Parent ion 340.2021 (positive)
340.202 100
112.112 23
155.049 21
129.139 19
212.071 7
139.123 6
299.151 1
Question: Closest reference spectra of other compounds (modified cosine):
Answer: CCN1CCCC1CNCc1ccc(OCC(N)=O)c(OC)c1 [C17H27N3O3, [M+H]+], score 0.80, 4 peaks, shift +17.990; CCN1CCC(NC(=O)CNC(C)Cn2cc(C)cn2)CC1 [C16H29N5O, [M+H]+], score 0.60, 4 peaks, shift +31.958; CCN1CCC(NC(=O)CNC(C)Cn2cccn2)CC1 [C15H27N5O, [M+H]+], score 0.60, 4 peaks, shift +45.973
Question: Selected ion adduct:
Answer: [M+H]+
Question: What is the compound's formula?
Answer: C20H25N3O2
Question: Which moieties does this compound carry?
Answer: amide; tertiary amine; benzene ring; piperidine
Question: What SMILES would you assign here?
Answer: CN1CCC(CNC(=O)CNC(=O)c2ccc3ccccc3c2)CC1
Question: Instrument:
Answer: Orbitrap ID-X
Question: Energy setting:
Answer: NCE 20%
